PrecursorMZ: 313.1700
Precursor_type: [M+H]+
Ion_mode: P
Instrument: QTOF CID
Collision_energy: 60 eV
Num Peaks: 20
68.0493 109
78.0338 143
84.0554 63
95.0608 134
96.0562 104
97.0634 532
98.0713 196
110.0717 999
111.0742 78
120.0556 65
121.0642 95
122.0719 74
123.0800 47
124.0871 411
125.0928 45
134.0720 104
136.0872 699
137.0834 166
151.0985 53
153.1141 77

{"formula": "C14H24N4O2S", "smiles": "Cc1nnc2n1CC(NS(=O)(=O)CC1CCCCC1)CC2"}
